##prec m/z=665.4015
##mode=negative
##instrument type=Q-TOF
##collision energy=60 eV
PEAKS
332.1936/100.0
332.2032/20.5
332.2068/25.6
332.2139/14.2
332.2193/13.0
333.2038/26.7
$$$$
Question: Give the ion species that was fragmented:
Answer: [2M-H]-
Question: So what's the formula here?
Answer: C18H27N3O3
